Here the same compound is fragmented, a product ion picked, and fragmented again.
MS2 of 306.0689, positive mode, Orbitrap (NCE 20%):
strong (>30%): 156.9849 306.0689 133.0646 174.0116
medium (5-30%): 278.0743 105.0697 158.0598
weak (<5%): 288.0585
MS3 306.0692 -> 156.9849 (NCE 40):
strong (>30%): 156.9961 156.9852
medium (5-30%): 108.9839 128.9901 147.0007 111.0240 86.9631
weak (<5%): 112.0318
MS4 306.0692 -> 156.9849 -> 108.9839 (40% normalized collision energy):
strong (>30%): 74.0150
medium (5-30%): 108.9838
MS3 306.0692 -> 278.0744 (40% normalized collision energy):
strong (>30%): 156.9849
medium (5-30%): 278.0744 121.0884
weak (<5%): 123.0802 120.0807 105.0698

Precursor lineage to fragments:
C16H14ClFNO2+ -(C9H11NO)-> C7H3ClFO+ -(CHFO)-> C6H2Cl+
C16H14ClFNO2+ -(CO)-> C15H14ClFNO+
Identify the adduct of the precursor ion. [M+H-H2O]+. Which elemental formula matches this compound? C16H15ClFNO3. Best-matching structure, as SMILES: O=C(NCC1(O)CCCc2occc21)c1c(F)cccc1Cl.
